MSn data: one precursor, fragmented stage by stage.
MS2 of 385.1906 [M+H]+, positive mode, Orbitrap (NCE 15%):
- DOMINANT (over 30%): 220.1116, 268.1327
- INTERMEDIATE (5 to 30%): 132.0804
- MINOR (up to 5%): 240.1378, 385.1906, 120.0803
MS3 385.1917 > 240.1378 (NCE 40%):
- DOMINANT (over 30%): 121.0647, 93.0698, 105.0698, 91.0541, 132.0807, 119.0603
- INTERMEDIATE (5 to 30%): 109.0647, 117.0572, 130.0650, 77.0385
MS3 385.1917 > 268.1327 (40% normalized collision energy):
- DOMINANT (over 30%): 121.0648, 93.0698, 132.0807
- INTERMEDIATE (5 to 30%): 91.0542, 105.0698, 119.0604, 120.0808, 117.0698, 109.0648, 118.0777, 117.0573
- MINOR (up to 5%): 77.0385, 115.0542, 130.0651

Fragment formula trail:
C25H25N2O2+ -(C9H7NO)-> C16H18NO+
C25H25N2O2+ -(C8H7N)-> C17H18NO2+
1. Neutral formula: C25H24N2O2
2. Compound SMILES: Cc1ccc(OCC(=O)NCC(c2ccccc2)c2c[nH]c3ccccc23)cc1
